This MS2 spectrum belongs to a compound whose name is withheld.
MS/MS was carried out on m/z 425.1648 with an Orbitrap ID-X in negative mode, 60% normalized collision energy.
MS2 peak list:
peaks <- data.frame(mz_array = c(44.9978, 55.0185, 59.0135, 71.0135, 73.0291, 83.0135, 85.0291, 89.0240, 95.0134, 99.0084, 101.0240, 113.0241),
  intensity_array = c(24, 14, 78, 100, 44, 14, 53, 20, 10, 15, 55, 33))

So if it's [M+HCOO]-, the molecule itself is 425.1648 - 44.9982 = 380.1666 Da.
44 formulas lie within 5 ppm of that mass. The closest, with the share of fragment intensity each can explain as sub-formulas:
C13H20N10O4 -0.8 ppm, 100%
C22H30Cl2O -2.0 ppm, 100%
C16H28O10 -4.3 ppm, 100%
Coverage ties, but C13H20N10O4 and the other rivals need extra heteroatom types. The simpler C16H28O10 is right (-4.3 ppm; RDBE 3).
Assign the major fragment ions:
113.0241 C5H5O3-, loss of C12H24O9; hexuronic-acid or hexose ring fragment
101.0240 C4H5O3-, loss of C13H24O9
85.0291 C4H5O2-, loss of C13H24O10
73.0291 C3H5O2-, loss of C14H24O10
71.0135 C3H3O2-, loss of C14H26O10
59.0135 C2H3O2-, loss of C15H26O10; acetate or sugar cross-ring ion
44.9978 CHO2-, loss of C16H28O10
Portions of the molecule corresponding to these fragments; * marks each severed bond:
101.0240 *C1OCC(*)(O)C1O
73.0291 *CC(*)(O)CO
71.0135 *CC(*)(O)CO
Which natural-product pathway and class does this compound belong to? Terpenoids > Monoterpenoids
Best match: C=CC(C)(C)OC1OC(COC2OCC(O)(CO)C2O)C(O)C(O)C1O [C16H28O10]
